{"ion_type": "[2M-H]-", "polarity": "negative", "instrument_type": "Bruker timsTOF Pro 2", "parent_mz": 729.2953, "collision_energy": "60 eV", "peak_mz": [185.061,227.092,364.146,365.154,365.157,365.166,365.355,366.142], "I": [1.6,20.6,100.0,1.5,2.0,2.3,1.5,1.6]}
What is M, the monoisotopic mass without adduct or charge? 365.1522. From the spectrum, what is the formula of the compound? C16H23N5O3S. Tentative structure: CCN(CC)S(=O)(=O)N1CCN(C(=O)c2ccc3[nH]cnc3c2)CC1.
